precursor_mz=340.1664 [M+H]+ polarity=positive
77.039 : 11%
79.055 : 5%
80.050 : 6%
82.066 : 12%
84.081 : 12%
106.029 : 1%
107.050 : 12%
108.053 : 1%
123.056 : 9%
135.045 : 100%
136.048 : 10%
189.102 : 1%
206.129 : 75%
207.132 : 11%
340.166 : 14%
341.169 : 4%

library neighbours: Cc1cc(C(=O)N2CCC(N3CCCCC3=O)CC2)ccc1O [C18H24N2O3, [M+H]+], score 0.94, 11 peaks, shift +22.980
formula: C19H21N3O3
precursor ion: C19H22N3O3+
diagnostic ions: 84.081 = tetrahydropyridinium (piperidine type); 77.039 = phenyl
smiles: Cc1ccc(C(=O)N2CCC(NC(=O)c3ccncc3)CC2)c(O)c1
instrument: Bruker timsTOF Pro 2
collision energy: 20/40/60 eV combined
ccs: 181.7
